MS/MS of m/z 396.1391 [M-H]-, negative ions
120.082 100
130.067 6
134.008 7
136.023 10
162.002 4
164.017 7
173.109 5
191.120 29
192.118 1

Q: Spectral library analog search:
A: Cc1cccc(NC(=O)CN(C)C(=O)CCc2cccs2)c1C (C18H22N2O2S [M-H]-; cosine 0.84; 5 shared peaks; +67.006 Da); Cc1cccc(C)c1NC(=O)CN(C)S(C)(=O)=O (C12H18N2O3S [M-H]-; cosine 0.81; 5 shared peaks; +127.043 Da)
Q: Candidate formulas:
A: C21H23N3O3S (+0.9 ppm), C18H24ClF4NO2 (+8.1 ppm), C16H21F2N7OS (-8.2 ppm), C16H27ClF2N3O2P (-8.5 ppm); 121 CHNOPSFCl formulas within 10 ppm
Q: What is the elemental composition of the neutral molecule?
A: C21H23N3O3S
Q: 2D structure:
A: c1cccc2c1N(CC(=O)N(C)CC(=O)Nc1cc(C)ccc1C)C(=O)CS2
Q: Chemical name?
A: N-(2,5-dimethylphenyl)-2-[N-methyl-2-(3-oxo-3,4-dihydro-2H-1,4-benzothiazin-4-yl)acetamido]acetamide
Q: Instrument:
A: Bruker timsTOF Pro 2
Q: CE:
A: 60 eV
Q: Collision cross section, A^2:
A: 195.2
